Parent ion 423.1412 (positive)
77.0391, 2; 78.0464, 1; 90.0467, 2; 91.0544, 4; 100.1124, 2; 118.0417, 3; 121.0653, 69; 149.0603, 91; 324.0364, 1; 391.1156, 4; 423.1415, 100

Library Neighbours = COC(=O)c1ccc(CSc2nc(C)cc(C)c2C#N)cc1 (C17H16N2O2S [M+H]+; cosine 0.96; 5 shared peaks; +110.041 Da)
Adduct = [M+H]+
Formula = C20H26N2O4S2
Fragments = 391.1156 C19H23N2O3S2+, 149.0603 C9H9O2+, 121.0653 C8H9O+, 118.0417 C8H6O+, 91.0544 C7H7+
Diagnostic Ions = 91.0544 = benzyl/tropylium, 77.0391 = phenyl
Smiles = COC(=O)c1ccc(CSc2ccc(S(=O)(=O)N(C(C)C)C(C)C)cn2)cc1
Name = methyl 4-[({5-[bis(propan-2-yl)sulfamoyl]pyridin-2-yl}sulfanyl)methyl]benzoate
Instrument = Bruker timsTOF Pro 2
Collision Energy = stepped 20/40/60 eV
Ccs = 199.8
